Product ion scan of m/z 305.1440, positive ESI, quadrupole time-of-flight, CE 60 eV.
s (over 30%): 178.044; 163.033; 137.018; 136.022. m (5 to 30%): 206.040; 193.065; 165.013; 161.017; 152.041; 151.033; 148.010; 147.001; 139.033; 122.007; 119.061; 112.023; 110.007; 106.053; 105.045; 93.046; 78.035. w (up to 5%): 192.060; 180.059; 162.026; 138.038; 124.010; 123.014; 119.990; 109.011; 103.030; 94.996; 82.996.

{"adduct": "[M+H]+", "formula": "C15H20N4OS", "smiles": "Cc1nc(N)c2c(C)c(C(=O)NCCCC3CC3)sc2n1", "name": "4-amino-N-(3-cyclopropylpropyl)-2,5-dimethylthieno[2,3-d]pyrimidine-6-carboxamide"}
